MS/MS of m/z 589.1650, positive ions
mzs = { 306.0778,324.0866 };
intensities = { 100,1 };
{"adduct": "[2M+Na]+", "neutral_mass": "283.0878", "formula": "C13H17NO4S", "instrument": "Bruker timsTOF Pro 2", "collision_energy": "20 eV", "ccs": "233.4"}
